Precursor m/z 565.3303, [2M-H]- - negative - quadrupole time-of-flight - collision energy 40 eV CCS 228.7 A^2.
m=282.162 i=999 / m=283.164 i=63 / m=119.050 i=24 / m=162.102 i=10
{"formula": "C17H21N3O", "smiles": "CC(Nc1ncnc2c1CCCCC2)c1cccc(O)c1"}
